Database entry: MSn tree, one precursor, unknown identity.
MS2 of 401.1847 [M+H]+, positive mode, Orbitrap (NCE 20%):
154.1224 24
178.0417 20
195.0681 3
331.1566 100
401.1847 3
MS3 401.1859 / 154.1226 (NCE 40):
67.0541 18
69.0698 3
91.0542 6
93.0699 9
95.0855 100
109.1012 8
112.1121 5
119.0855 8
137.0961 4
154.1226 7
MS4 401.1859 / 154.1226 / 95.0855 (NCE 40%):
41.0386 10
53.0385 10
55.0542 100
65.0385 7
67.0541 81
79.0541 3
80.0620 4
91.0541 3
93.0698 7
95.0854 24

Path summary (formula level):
C20H26ClN6O+, minus C11H10ClN5 gives C9H16NO+, minus C2H5NO gives C7H11+
formula: C20H25ClN6O
smiles: C(CNC(=O)CC1(Cn2cnnn2)CCCCC1)c1c[nH]c2ccc(Cl)cc12
